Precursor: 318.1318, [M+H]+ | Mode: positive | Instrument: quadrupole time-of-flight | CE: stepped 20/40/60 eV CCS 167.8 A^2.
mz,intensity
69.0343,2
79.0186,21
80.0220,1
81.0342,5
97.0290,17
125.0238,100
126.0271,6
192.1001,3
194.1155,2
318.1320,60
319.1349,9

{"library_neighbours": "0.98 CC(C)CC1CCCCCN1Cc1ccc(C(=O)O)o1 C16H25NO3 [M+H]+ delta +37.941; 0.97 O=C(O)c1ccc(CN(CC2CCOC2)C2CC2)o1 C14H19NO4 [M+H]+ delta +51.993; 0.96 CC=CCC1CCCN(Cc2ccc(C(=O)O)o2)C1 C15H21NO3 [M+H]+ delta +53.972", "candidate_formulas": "C15H18F3NO3 (+2.0 ppm), C13H23N3O2S2 (+4.3 ppm), C18H17F2NO2 (+5.6 ppm), C8H21F2N7S2 (-7.2 ppm); 48 CHNOPSFCl formulas within 10 ppm", "formula": "C15H18F3NO3", "precursor_ion": "C15H19F3NO3+", "smiles": "O=C(O)c1ccc(CN2CCC(C(F)(F)F)C3(CCC3)C2)o1"}
